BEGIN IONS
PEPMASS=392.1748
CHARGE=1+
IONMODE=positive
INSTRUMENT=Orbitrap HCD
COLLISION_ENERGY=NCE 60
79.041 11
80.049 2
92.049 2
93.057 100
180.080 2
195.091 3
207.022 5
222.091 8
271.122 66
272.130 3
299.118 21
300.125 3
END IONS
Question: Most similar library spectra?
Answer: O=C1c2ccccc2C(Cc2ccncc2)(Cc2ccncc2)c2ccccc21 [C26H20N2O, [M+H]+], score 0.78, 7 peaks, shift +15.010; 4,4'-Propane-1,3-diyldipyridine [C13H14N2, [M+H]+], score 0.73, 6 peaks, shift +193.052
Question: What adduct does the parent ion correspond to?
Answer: [M+H]+
Question: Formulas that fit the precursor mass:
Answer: C17H27ClFN3O4 (+0.3 ppm), C16H19F2N9O (-1.4 ppm), C26H21N3O (-2.4 ppm), C13H25F4N5O2S (+2.6 ppm), C17H29NO7S (+2.7 ppm); 50 CHNOPSFCl formulas within 5 ppm
Question: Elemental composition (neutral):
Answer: C26H21N3O
Question: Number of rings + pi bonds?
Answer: 18
Question: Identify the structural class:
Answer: Indoles and derivatives
Question: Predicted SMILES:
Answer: c1(CC2(Cc3ccncc3)C(=O)N(c3ccccc3)c3ccccc32)ccncc1
Question: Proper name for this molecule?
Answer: Linopirdine
